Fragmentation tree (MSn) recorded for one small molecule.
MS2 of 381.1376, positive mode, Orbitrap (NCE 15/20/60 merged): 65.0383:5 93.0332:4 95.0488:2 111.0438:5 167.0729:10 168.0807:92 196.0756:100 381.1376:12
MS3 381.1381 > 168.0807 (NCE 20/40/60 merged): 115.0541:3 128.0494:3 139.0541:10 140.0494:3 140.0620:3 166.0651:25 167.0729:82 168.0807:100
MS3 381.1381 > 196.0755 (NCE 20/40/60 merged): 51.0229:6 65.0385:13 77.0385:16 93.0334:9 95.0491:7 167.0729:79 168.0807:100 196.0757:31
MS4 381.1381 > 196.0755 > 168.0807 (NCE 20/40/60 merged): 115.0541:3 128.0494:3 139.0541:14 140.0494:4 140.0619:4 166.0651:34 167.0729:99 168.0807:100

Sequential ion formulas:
C20H21N4O2S+ -(C8H11N3O2S)-> C12H10N+
C20H21N4O2S+ -(C7H11N3OS)-> C13H10NO+ -(CO)-> C12H10N+
- Precursor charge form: [M+H]+
- What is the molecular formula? C20H20N4O2S
- Please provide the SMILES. O=C(Oc1nsnc1N1CCCCC1)N(c1ccccc1)c1ccccc1
